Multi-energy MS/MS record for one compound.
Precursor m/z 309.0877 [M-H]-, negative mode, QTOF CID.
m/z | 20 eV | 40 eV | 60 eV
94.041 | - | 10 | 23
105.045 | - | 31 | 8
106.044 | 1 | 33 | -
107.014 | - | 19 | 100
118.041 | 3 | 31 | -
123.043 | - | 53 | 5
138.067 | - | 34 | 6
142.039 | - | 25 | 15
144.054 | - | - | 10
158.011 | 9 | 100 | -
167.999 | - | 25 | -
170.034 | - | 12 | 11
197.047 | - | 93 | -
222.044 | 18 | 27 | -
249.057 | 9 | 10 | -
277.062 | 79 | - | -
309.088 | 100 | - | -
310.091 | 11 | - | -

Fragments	277.062 C11H10ClN6O-, 158.011 C5H5ClN3O-, 138.067 C6H8N3O-, 118.041 C6H4N3-, 105.045 C6H5N2-, 94.041 C4H4N3-
Formula	C12H15ClN6O2
Smiles	n1n[nH]cc1C1CN(c2nc(OC)ncc2Cl)CC1OC
